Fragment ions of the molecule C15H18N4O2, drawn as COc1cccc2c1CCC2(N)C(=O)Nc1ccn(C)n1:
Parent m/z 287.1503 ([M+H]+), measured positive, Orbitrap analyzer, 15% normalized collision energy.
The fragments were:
[98.071, 20]
[145.065, 56]
[252.113, 281]
[270.124, 999]
